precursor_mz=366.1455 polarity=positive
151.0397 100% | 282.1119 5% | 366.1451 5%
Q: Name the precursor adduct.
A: [M+H]+
Q: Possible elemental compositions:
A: C20H19N3O4 (+1.8 ppm), C17H26ClF2NOS (-2.6 ppm), C11H24N7O3PS (-4.6 ppm), C8H16F5N9O2 (+9.6 ppm); 88 CHNOPSFCl formulas within 10 ppm
Q: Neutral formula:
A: C20H19N3O4
Q: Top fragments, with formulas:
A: 282.1119 C17H16NO3+; 151.0397 C8H7O3+
Q: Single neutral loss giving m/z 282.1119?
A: C3H4N2O
Q: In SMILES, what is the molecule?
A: COc1ccc(O)cc1C(=O)N1Cc2ccccc2CC1c1nnc(C)o1
Q: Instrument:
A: Bruker timsTOF Pro 2
Q: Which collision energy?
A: 20 eV
Q: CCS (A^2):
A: 180.3
